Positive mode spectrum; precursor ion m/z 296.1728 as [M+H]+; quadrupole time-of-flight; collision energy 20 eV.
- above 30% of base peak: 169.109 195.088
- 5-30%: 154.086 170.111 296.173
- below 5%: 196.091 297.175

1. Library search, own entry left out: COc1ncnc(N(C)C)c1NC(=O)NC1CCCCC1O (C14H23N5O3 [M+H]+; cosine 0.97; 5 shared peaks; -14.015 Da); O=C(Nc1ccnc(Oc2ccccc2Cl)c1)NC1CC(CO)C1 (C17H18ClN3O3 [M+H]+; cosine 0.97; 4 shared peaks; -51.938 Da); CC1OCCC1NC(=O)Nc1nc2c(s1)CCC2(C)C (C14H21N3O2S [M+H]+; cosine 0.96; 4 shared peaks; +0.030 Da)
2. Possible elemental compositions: C11H26N3O4P (-1.9 ppm), C13H21N5O3 (+3.7 ppm), C13H21F4N3 (-5.5 ppm); 14 CHNOPSFCl formulas within 10 ppm
3. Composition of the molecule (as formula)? C13H21N5O3
4. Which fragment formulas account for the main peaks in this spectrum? 195.088 C8H11N4O2+, 169.109 C7H13N4O+
5. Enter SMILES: C1(C)(NC(=O)Nc2c(OC)ncnc2N(C)C)CCOC1
